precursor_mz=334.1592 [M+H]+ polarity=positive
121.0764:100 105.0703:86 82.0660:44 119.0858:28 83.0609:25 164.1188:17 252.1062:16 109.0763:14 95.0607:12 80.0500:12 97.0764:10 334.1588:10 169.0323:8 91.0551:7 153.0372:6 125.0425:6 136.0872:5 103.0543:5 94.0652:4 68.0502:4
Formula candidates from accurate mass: C17H23N3O2S (+2.5 ppm), C10H20FN9OS (+7.1 ppm), C10H24FN3O8 (-8.5 ppm), C16H22F3NO3 (-9.8 ppm); 48 CHNOPSFCl formulas within 10 ppm. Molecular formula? C17H23N3O2S. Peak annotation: 164.1188 C9H14N3+, 121.0764 C7H9N2+, 105.0703 C8H9+, 83.0609 C4H7N2+, 82.0660 C5H8N+. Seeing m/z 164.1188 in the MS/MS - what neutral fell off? C8H10O2S. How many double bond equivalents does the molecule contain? 8. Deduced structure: Cc1ccc(C)c(S(=O)(=O)CCN2CC(n3cc(C)cn3)C2)c1. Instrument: Bruker timsTOF Pro 2. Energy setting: 40 eV. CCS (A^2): 183.2.
